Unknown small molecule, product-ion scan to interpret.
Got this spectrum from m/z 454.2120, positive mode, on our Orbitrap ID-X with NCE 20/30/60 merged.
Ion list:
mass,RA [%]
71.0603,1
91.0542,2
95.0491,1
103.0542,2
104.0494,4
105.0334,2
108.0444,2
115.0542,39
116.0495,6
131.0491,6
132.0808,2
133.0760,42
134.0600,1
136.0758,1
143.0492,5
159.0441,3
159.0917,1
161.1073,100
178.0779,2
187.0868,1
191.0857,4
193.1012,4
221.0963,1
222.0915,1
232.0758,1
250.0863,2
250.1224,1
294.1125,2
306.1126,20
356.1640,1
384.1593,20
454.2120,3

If [M+H]+ is correct, the neutral compound is 454.2120 - 1.0073 = 453.2047 Da.
Q: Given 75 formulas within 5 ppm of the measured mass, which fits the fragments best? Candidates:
C18H25F2N9O3 -0.3 ppm, 98%
C28H27N3O3 -1.1 ppm, 100%
C19H29FN7O3P -1.4 ppm, 99%
Fragment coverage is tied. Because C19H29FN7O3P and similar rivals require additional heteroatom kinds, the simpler C28H27N3O3 is chosen (-1.1 ppm; RDBE 17).
Main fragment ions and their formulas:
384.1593 C25H22NO3+, loss of C3H6N2
306.1126 C19H16NO3+, loss of C9H12N2
161.1073 C10H13N2+, loss of C18H15NO3
133.0760 C8H9N2+, loss of C20H19NO3
115.0542 C9H7+, loss of C19H21N3O3
Assigned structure N12CCCN1C(c1ccccc1)C1C(=O)N(c3ccc(OCC)cc3)C(=O)C12c1ccccc1; molecular formula C28H27N3O3.
